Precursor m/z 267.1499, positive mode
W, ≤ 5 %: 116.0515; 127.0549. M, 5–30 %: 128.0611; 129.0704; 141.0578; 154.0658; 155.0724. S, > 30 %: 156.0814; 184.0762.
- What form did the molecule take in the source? [M+H]+
- Theoretical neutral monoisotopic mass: 266.1419
- Proposed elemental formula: C17H18N2O
- Annotate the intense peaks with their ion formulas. 184.0762 C12H10NO+, 156.0814 C11H10N+, 155.0724 C11H9N+, 154.0658 C11H8N+, 141.0578 C10H7N+
- Molecule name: N-(but-3-yn-2-yl)-N,4,6-trimethylquinoline-8-carboxamide
- Suggested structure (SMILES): C#CC(C)N(C)C(=O)c1cc(C)cc2c(C)ccnc12
- Instrument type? Bruker timsTOF Pro 2
- CE: 40 eV
- Collision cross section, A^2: 164.6
